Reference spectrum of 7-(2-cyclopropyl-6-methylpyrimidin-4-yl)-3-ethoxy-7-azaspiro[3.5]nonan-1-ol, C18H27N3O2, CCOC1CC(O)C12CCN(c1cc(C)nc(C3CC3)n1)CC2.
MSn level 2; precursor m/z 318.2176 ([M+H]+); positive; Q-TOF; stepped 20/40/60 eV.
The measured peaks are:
318.2184|100%[C18H28N3O2+] 246.1606|50%[C14H20N3O+] 216.1498|21%[C13H18N3+] 274.1918|10%[C16H24N3O+] 162.1028|8%[C9H12N3+] 135.0917|4%[C8H11N2+] 133.0763|4%[C8H9N2+] 228.1493|3%[C14H18N3+] 134.0831|2%[C8H10N2+] 150.0997|2%
